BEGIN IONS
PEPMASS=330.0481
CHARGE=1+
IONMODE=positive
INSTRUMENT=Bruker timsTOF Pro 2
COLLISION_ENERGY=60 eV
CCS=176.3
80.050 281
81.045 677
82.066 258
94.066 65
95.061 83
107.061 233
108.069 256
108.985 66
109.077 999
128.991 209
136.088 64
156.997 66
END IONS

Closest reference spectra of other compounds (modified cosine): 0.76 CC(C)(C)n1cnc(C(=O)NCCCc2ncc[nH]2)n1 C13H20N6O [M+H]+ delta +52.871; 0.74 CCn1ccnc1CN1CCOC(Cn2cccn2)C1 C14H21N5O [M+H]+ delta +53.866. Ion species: [M+H]+. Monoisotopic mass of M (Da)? 329.0401. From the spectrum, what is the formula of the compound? C13H13ClFN3O2S. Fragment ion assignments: 128.991 C6H3ClF+; 108.985 C6H2Cl+; 95.061 C5H7N2+. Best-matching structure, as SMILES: CC1CN(S(=O)(=O)c2cc(F)ccc2Cl)Cc2c[nH]nc21.
